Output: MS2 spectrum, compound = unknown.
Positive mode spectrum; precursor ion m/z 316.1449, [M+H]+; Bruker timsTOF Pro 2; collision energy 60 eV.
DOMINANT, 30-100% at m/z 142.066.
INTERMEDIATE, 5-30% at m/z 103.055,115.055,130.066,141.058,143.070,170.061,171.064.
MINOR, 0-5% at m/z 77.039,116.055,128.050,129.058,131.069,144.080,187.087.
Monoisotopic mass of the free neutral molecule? 315.1372. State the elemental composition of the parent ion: C20H18N3O+. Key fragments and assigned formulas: 170.061 C11H8NO+, 142.066 C10H8N+, 141.058 C10H7N+, 130.066 C9H8N+, 115.055 C9H7+. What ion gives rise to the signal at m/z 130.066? C9H8N+. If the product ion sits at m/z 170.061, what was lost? C9H10N2. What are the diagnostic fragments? 77.039 = phenyl. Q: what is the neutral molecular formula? C20H17N3O. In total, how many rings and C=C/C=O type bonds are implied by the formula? 14. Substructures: amide, benzene ring, pyridine, indole. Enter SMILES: Cc1ccc2cnccc2c1C(=O)NCc1cc2ccccc2[nH]1.
